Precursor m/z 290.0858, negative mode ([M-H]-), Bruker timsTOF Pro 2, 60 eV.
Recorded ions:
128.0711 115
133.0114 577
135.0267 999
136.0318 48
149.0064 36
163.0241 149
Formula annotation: C15H17NO3S. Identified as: 1-(2,3-dihydro-1-benzothiophene-3-carbonyl)piperidine-4-carboxylic acid. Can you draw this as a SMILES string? O=C(O)C1CCN(C(=O)C2CSc3ccccc32)CC1.
